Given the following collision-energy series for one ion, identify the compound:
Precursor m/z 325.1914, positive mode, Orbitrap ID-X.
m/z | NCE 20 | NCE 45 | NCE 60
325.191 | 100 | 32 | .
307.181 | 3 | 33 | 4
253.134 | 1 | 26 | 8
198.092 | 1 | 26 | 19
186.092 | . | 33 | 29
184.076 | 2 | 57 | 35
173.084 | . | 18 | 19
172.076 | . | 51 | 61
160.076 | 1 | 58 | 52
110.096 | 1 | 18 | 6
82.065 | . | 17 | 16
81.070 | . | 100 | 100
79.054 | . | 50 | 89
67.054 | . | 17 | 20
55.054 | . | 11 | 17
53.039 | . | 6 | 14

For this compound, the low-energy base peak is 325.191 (C20H25N2O2+) and the high-energy base peak is 81.070 (C6H9+).
Question: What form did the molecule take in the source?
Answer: [M+H]+
Question: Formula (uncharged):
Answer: C20H24N2O2
Question: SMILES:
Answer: C=CC1CN2CCC1CC2C(O)c1ccnc2ccc(OC)cc12
Question: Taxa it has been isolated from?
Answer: Cinchona calisaya, Cinchona pubescens and others
